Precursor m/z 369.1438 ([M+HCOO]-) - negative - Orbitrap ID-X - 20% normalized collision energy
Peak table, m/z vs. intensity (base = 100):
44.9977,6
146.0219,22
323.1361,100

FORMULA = C17H19F3N2O
GROUPS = urea; benzene ring; aryl fluoride
SMILES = O=C(Nc1ccc(F)c(F)c1F)NC12CC3CC(CC(C3)C1)C2
